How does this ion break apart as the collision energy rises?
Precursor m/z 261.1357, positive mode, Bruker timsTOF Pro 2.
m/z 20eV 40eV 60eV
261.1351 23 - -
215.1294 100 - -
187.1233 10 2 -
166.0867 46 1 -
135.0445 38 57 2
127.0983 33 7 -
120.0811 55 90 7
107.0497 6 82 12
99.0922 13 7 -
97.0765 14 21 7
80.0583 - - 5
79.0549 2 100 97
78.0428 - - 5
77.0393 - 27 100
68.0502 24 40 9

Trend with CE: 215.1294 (C12H15N4+) dominant early, 77.0393 (C6H5+) dominant late.
- The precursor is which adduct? [M+H]+
- Label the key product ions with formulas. 215.1294 C12H15N4+, 166.0867 C9H12NO2+, 135.0445 C8H7O2+, 127.0983 C5H11N4+, 120.0811 C8H10N+, 107.0497 C7H7O+, 79.0549 C6H7+, 77.0393 C6H5+
- Give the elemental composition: C13H16N4O2
- What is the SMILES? CN(Cc1cn(C)nn1)C(C(=O)O)c1ccccc1
